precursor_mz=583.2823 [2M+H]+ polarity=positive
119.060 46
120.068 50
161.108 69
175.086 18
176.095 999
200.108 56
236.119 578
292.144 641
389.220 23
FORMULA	C18H17N3O
SMILES	c1cccc2c1NC(=O)C(C)CN2Cc1cccc(C#N)c1
INSTRUMENT	Bruker timsTOF Pro 2
COLLISION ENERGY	40 eV
CCS	236.5
